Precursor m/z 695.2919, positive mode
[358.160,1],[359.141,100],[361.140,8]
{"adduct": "[2M+Na]+", "neutral_mass": "336.1508", "formula": "C17H24N2O3S", "instrument": "Bruker timsTOF Pro 2", "collision_energy": "20/40/60 eV combined", "ccs": "256.5"}
